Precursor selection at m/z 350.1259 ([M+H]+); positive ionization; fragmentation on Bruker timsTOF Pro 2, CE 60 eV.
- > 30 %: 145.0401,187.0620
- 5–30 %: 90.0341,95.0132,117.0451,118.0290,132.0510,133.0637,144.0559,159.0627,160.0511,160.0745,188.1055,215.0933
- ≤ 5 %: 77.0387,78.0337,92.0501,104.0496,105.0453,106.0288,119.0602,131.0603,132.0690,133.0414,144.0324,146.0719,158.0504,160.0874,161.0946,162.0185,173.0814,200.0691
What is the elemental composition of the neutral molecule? C18H15N5O3. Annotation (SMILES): CCn1cnnc1-c1cccc(NC(=O)c2cc(-c3ccco3)on2)c1. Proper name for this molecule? N-[3-(4-ethyl-4H-1,2,4-triazol-3-yl)phenyl]-5-(furan-2-yl)-1,2-oxazole-3-carboxamide.
